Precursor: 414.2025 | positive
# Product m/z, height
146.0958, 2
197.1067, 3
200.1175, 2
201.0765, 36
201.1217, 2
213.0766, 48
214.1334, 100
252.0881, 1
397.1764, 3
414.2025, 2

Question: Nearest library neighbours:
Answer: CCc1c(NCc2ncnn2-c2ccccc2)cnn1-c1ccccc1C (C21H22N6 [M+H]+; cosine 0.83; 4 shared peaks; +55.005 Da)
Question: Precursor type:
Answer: [M+H]+
Question: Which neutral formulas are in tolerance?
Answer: C28H25F2N (-0.7 ppm), C23H23N7O (-2.9 ppm), C18H34F2NO3PS (-3.1 ppm), C15H29F6N3OS (+4.0 ppm), C22H30ClF2NO2 (+4.6 ppm); 43 CHNOPSFCl formulas within 5 ppm
Question: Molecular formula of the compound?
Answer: C23H23N7O
Question: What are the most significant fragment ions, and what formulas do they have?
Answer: 214.1334 C13H16N3+, 213.0766 C11H9N4O+, 201.0765 C10H9N4O+
Question: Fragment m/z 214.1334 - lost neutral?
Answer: C10H8N4O
Question: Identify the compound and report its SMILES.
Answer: Cc1ccc(C)c(-n2ncc(NCc3nnc4n(C)c(=O)c5ccccc5n34)c2C)c1
Question: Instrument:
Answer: Orbitrap ID-X
Question: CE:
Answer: NCE 30%
